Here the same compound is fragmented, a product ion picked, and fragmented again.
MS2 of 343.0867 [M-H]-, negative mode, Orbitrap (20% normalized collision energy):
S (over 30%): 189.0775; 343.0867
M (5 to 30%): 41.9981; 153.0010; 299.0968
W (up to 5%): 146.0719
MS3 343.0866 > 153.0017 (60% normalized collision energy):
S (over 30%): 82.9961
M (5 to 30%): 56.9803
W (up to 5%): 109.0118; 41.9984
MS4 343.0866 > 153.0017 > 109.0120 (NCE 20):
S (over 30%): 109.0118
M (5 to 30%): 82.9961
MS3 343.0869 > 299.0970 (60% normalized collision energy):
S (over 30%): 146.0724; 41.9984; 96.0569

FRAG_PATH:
C16H15N4O3S- -(C9H10N4O)-> C7H5O2S- -(CO2)-> C6H5S-
C16H15N4O3S- -(CO2)-> C15H15N4OS-
Provide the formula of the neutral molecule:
C16H16N4O3S
Candidate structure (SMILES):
Cc1cc2ncc(C(=O)NC(CC(=O)O)c3cccs3)c(C)n2n1
